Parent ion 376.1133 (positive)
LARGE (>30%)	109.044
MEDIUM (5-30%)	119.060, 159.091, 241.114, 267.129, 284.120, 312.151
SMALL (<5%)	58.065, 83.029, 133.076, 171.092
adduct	[M+H]+
candidate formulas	C11H18FN9OS2 (+0.1 ppm), C15H19F2N3O4S (-1.1 ppm), C18H18FN3O3S (+2.0 ppm), C10H23ClFN7OS2 (-4.8 ppm); 58 CHNOPSFCl formulas within 5 ppm
formula	C18H18FN3O3S
fragments	284.120 C16H15FN3O+, 159.091 C10H11N2+, 109.044 C7H6F+
diagnostic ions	109.044 = fluorobenzyl
smiles	O=C(CN1c2ccccc2N(C2CC2)S1(=O)=O)NCc1ccc(F)cc1
instrument	Orbitrap ID-X
collision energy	NCE 15/20/60 merged
